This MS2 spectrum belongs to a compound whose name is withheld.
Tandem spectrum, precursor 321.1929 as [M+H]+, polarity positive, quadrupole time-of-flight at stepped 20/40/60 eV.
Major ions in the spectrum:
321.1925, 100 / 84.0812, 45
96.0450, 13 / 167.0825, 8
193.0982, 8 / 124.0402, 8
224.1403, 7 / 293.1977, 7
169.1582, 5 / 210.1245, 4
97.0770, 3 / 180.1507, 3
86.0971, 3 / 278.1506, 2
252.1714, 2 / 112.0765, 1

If [M+H]+ is correct, the neutral compound is 321.1929 - 1.0073 = 320.1856 Da.
There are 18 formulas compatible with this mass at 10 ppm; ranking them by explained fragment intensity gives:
C13H25FN4O4 -1.1 ppm, 100%
C16H24N4O3 +2.4 ppm, 100%
C11H25ClN8O +5.1 ppm, 100%
C9H21FN10O2 +7.3 ppm, 100%
C9H24N10OS +0.3 ppm, 97%
Fragment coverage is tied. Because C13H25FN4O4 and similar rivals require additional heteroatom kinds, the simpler C16H24N4O3 is chosen (+2.4 ppm; RDBE 7).
Assigned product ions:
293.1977 C15H25N4O2+, loss of carbon monoxide (CO)
224.1403 C11H18N3O2+, loss of C5H7NO
193.0982 C10H13N2O2+, loss of C6H12N2O
167.0825 C8H11N2O2+, loss of C8H14N2O
124.0402 C6H6NO2+, loss of C10H19N3O
96.0450 C5H6NO+, loss of C11H19N3O2
84.0812 C5H10N+, loss of C11H15N3O3
The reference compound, Cc1nc(C)c(C(=O)N2CCN(C3CCCCNC3=O)CC2)o1, has the formula C16H24N4O3.
